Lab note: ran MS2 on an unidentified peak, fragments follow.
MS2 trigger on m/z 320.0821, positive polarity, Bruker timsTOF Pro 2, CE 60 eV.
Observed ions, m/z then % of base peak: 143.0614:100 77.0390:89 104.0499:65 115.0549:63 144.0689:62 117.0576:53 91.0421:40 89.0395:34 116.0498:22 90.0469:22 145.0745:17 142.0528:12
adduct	[M+H]+
formula	C13H13N5O3S
smiles	CCc1nc(NS(=O)(=O)c2cnn(-c3ccccc3)c2)no1
